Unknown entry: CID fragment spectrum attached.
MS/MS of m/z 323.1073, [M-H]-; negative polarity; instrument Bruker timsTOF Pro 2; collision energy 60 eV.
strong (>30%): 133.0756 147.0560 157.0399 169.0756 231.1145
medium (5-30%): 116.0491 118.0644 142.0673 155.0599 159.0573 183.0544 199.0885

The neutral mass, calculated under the [M-H]- assumption, is 323.1073 + 1.0073 = 324.1146 Da.
formula_candidates=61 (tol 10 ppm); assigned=C15H20N2O4S; error=+0.6 ppm; rdbe=7
Working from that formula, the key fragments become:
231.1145 C13H15N2O2-, loss of C2H4O2S
169.0756 C11H9N2-, loss of C4H10O4S
159.0573 C9H7N2O-, loss of C6H12O3S
155.0599 C10H7N2-, loss of C5H12O4S
147.0560 C8H7N2O-, loss of C7H12O3S
133.0756 C8H9N2-, loss of C7H10O4S
118.0644 C8H8N-, loss of C7H11NO4S
Substructure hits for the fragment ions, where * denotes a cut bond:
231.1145 *CN(*)c1cc(NC(=O)C2(OC)CC2)ccc1C
Our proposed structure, C1CCS(=O)(=O)N1c1cc(NC(=O)C2(OC)CC2)ccc1C, matches the formula C15H20N2O4S.
